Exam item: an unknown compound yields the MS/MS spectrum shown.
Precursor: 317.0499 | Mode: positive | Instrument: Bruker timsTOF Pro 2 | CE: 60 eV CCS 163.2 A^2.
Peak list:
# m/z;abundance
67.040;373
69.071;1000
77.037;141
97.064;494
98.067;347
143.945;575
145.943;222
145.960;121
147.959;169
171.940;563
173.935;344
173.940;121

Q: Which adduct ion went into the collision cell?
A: [M+H]+
Q: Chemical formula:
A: C12H17BrN2O3
Q: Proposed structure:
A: COC(=O)CCC(C)(C)NC(=O)c1cc(Br)c[nH]1
Q: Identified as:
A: methyl 4-[(4-bromo-1H-pyrrol-2-yl)formamido]-4-methylpentanoate
